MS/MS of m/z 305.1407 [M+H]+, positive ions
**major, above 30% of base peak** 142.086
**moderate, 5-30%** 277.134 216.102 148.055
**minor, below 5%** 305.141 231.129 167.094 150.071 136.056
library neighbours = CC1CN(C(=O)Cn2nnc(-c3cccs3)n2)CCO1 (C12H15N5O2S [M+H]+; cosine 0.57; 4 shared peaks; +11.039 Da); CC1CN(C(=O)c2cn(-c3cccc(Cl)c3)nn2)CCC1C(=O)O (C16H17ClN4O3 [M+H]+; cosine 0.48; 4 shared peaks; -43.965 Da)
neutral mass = 304.1336
candidate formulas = C15H17FN4O2 (-0.4 ppm), C10H18ClFN8 (+2.4 ppm), C17H21ClN2O (-2.7 ppm), C14H21FO6 (+4.0 ppm), C12H23F3O3S (+4.7 ppm); 19 CHNOPSFCl formulas within 5 ppm
formula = C15H17FN4O2
fragments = 142.086 C7H12NO2+
class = Azoles / Triazoles
smiles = O=C(O)C1CCN(Cc2cnnn2-c2ccccc2F)CC1
instrument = Orbitrap ID-X
collision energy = NCE 20%
